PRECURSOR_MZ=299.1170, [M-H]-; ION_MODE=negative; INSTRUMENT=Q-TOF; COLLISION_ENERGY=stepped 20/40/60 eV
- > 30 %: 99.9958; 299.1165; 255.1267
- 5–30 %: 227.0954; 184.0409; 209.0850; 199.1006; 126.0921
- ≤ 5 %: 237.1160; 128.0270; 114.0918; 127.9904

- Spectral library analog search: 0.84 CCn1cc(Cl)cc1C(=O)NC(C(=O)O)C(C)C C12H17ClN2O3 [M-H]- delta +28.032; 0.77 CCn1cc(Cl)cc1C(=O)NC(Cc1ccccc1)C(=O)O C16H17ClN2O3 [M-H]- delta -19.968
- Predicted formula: C14H21ClN2O3
- Major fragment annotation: 255.1267 C13H20ClN2O-, 227.0954 C11H16ClN2O-, 209.0850 C11H14ClN2-, 199.1006 C10H16ClN2-, 99.9958 C4H3ClN-
- SMILES: CCn1cc(Cl)cc1C(=O)N(CC(=O)O)CC(C)(C)C
- Library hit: 2-[1-(4-chloro-1-ethyl-1H-pyrrol-2-yl)-N-(2,2-dimethylpropyl)formamido]acetic acid
